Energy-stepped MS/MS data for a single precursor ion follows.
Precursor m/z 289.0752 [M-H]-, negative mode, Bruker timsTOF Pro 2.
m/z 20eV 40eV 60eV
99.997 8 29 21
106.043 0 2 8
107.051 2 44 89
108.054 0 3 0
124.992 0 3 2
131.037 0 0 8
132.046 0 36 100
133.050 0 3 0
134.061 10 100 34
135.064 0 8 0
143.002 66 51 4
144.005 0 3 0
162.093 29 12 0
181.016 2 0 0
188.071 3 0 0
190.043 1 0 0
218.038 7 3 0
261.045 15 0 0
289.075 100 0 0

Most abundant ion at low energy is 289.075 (C15H14ClN2O2-); at high energy it is 132.046 (C8H6NO-).
1. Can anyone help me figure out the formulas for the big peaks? 261.045 C13H10ClN2O2-; 162.093 C10H12NO-; 143.002 C5H4ClN2O-; 134.061 C8H8NO-; 132.046 C8H6NO-; 107.051 C7H7O-; 99.997 C4H3ClN-
2. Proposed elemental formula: C15H15ClN2O2
3. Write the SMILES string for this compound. Cc1cccc2c1OCCC2NC(=O)c1cc(Cl)c[nH]1
